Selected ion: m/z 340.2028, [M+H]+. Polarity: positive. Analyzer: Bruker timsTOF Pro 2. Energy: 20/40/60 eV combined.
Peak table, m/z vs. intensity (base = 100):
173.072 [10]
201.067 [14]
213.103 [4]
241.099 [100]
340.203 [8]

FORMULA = C20H25N3O2
SMILES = CCN(CC1CC1)C(=O)CCc1nc2ccccc2c(=O)n1C1CC1
